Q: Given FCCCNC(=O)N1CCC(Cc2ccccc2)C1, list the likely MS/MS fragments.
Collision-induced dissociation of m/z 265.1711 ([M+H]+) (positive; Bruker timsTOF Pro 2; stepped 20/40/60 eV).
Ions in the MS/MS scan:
91.055; 76.3,
103.055; 2.5,
105.070; 8.0,
115.054; 17.6,
117.070; 39.7,
128.062; 8.0,
129.070; 6.4,
130.078; 9.1,
143.086; 12.5,
145.102; 46.6,
162.128; 100.0,
188.108; 23.2,
265.172; 90.5
Ion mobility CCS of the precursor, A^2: 162.2
